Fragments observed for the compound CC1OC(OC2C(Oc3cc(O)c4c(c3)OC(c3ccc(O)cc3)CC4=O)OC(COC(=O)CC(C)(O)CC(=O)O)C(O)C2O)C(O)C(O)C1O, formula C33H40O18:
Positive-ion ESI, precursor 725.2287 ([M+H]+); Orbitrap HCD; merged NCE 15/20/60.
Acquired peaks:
71.0489 18
81.0332 15
83.0489 15
85.0282 41
99.0439 26
103.0387 15
109.0283 18
127.0387 30
129.0541 18
145.0492 26
147.0442 15
153.0184 94
163.0597 25
171.0294 27
271.0808 19
273.0755 100
289.0913 16
307.1027 16
315.0868 23
417.1360 14
